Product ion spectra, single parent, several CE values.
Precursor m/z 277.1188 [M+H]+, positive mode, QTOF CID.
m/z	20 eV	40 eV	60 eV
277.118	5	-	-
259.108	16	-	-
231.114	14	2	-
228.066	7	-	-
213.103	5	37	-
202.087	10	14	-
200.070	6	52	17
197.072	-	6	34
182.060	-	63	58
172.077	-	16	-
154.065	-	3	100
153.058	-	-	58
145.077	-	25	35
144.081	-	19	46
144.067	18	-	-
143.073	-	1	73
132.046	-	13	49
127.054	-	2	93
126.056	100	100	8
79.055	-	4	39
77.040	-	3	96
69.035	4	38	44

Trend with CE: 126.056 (C6H8NO2+) dominant early, 154.065 (C11H8N+) dominant late.
What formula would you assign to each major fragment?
259.108 C14H15N2O3+; 231.114 C13H15N2O2+; 213.103 C13H13N2O+; 202.087 C12H12NO2+; 200.070 C12H10NO2+; 197.072 C12H9N2O+; 182.060 C12H8NO+; 172.077 C11H10NO+
Deduce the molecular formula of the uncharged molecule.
C14H16N2O4
Report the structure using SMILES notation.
CNC(=O)C1(C(=O)Nc2cccc(CC(=O)O)c2)CC1
Name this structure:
2-{3-[1-(methylcarbamoyl)cyclopropaneamido]phenyl}acetic acid
